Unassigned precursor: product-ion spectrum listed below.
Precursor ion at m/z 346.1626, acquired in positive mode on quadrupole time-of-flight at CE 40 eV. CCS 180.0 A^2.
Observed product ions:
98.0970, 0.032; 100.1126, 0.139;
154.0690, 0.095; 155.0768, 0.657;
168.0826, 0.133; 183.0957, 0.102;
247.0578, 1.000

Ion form [M+H]+; neutral M computed as 346.1626 - 1.0073 = 345.1553.
Mass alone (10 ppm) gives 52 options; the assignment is C15H27N3O2S2, error +2.5 ppm, RDBE 4.
Subformula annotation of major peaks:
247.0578 C9H15N2O2S2+, loss of C6H13N
183.0957 C9H15N2S+, loss of C6H13NO2S
168.0826 C9H14NS+, loss of C6H14N2O2S
155.0768 C8H13NS+, loss of C7H15N2O2S
154.0690 C8H12NS+, loss of C7H16N2O2S
100.1126 C6H14N+, loss of C9H14N2O2S2
98.0970 C6H12N+, loss of C9H16N2O2S2
Portions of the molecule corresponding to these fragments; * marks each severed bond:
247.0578 *S(=O)(=O)NCCc1nc(C(C)(C)C)cs1
183.0957 *NCCc1nc(C(C)(C)C)cs1
168.0826 *CCc1nc(C(C)(C)C)cs1
155.0768 *Cc1nc(C(C)(C)C)cs1
Candidate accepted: C1CC(C)CN(S(=O)(=O)NCCc2nc(C(C)(C)C)cs2)C1, C15H27N3O2S2.
